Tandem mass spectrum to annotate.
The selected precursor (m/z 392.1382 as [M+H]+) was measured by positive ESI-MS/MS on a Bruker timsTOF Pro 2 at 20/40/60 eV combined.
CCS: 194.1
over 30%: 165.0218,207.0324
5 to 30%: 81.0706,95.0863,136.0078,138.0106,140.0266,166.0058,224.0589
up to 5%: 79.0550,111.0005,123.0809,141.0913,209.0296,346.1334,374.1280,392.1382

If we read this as [M+H]+, the neutral should be 392.1382 - 1.0073 = 391.1309 Da.
Taking C19H22ClN3O4 from the 123 candidates at 10 ppm (+2.7 ppm error, RDBE 10).
Product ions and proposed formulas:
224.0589 C10H11ClN3O+, loss of C9H12O3
207.0324 C10H8ClN2O+, loss of C9H15NO3
166.0058 C8H5ClNO+, loss of C11H18N2O3
165.0218 C8H6ClN2+, loss of C11H17NO4
138.0106 C7H5ClN+, loss of C12H18N2O4
95.0863 C7H11+, loss of C12H12ClN3O4
81.0706 C6H9+, loss of C13H14ClN3O4
The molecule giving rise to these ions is Cc1nc(C(NC(=O)CC2CCC(C(=O)O)CC2)c2ccc(Cl)cc2)no1 (C19H22ClN3O4).
